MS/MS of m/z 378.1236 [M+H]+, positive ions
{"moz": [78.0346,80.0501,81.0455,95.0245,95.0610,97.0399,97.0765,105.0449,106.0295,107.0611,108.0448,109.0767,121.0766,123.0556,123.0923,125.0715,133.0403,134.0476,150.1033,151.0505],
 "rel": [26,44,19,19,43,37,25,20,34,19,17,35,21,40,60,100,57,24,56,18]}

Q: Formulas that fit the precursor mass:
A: C16H19N5O4S (+1.5 ppm), C17H12FN9O (+3.8 ppm), C11H23ClF2N5O3P (-8.5 ppm); 116 CHNOPSFCl formulas within 10 ppm
Q: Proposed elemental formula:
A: C16H19N5O4S
Q: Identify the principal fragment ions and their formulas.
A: 150.1033 C8H12N3+; 133.0403 C7H5N2O+; 125.0715 C6H9N2O+; 123.0923 C7H11N2+; 80.0501 C5H6N+
Q: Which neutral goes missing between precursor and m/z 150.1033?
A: C8H8N2O4S
Q: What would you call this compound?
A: 2-(1-ethyl-1H-pyrazol-4-yl)-4-({3-methyl-[1,2]oxazolo[5,4-b]pyridin-5-yl}sulfonyl)morpholine
Q: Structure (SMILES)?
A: O=S(=O)(c1cnc2onc(C)c2c1)N1CCOC(c2cnn(CC)c2)C1
Q: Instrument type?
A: Bruker timsTOF Pro 2
Q: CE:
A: 60 eV
Q: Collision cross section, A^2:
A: 190.4
